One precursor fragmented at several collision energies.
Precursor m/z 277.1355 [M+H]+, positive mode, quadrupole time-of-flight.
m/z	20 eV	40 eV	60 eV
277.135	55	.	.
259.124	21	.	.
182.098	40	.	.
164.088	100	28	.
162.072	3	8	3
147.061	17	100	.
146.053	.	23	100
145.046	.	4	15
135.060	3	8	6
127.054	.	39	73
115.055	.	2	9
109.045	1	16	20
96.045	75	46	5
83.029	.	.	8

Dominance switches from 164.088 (C10H11FN+) to 146.053 (C10H7F+) across the collision energy range.
formula	C15H17FN2O2
smiles	Cc1oncc1CN1CC(O)CC1c1ccc(F)cc1
name	5-(4-fluorophenyl)-1-[(5-methyl-1,2-oxazol-4-yl)methyl]pyrrolidin-3-ol
